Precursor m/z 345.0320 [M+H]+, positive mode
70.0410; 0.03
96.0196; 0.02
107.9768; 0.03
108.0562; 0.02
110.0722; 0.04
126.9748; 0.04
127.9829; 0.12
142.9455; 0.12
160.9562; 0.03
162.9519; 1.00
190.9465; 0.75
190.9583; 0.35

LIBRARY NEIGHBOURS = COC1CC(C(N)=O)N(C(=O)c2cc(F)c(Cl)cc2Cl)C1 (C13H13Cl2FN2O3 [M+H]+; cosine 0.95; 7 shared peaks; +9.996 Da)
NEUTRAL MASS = 344.0243
CANDIDATE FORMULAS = C13H11Cl2FN4O2 (+1.2 ppm), C18H10ClFO4 (-1.3 ppm), C19H8ClF3O (+9.1 ppm), C15H8N2O8 (-9.7 ppm), C11H4F4N6O3 (-9.8 ppm); 144 CHNOPSFCl formulas within 10 ppm
FORMULA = C13H11Cl2FN4O2
SMILES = O=C(NC1CCOC1c1ncn[nH]1)c1cc(Cl)cc(Cl)c1F
INSTRUMENT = Bruker timsTOF Pro 2
COLLISION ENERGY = 60 eV
CCS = 174.7
